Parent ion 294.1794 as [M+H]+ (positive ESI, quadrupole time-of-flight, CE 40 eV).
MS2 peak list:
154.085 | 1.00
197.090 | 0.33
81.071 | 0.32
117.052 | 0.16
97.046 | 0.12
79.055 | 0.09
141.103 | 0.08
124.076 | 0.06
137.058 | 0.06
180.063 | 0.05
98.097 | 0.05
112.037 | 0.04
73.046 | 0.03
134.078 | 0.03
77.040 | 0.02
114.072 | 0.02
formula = C13H22F3N3O
smiles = CC1(CC(F)(F)F)CN(C(=O)NC2CCC(CN)C2)C1
